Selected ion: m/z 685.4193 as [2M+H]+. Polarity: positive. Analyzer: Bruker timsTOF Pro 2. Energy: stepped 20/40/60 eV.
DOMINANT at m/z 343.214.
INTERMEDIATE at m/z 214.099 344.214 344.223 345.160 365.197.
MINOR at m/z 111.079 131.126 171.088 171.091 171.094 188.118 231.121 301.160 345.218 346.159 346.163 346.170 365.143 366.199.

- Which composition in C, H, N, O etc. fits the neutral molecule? C19H26N4O2
- Annotate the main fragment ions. 343.214 C19H27N4O2+, 214.099 C12H12N3O+, 188.118 C11H14N3+, 171.091 C11H11N2+
- Output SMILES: CC(CC1CCCO1)NC(=O)NC(C)c1cccc(-n2ccnc2)c1
- Exam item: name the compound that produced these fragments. 1-{1-[3-(1H-imidazol-1-yl)phenyl]ethyl}-3-[1-(oxolan-2-yl)propan-2-yl]urea
